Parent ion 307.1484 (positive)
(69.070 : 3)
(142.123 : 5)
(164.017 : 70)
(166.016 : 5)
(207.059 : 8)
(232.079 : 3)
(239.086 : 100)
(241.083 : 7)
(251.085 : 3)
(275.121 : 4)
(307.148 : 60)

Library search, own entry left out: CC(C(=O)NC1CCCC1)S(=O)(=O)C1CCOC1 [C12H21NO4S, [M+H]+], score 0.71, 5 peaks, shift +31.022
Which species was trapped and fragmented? [M+H]+
Candidate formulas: C16H22N2O2S (+3.0 ppm), C11H20F2N6S (-8.8 ppm), C8H21ClF2N6O2 (+9.4 ppm); 33 CHNOPSFCl formulas within 10 ppm
What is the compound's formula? C16H22N2O2S
Fragment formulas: 239.086 C11H15N2O2S+; 207.059 C10H11N2OS+; 164.017 C8H6NOS+
Compute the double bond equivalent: 7
SMILES: CC(C1CC1)N(CCOC)Cc1csc(-c2ccco2)n1
Instrument: Bruker timsTOF Pro 2
Which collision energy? 20 eV
Collision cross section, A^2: 167.4
